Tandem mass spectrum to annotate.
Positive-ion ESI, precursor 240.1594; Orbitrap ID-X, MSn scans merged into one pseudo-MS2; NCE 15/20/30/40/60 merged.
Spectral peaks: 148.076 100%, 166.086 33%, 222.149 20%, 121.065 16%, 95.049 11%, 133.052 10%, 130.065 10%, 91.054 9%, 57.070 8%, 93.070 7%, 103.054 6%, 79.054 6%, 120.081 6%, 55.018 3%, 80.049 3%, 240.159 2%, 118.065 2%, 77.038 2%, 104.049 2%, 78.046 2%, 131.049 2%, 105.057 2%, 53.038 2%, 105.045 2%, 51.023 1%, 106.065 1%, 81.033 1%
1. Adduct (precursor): [M+H]+
2. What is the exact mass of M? 239.1521
3. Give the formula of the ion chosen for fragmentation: C13H22NO3+
4. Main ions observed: 222.149 C13H20NO2+; 166.086 C9H12NO2+; 148.076 C9H10NO+
5. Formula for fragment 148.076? C9H10NO+
6. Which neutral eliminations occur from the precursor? H2O (water) to 222.149
7. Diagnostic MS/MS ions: 91.054 = benzyl/tropylium, 57.070 = butyl cation
8. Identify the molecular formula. C13H21NO3
9. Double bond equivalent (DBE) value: 4
10. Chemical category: Benzenoids > Benzene and substituted derivatives > Benzyl alcohols
11. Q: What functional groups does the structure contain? phenol, alcohol, secondary amine, benzene ring
12. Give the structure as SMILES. CC(C)(C)NCC(O)c1ccc(O)c(CO)c1
13. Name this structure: Salbutamol
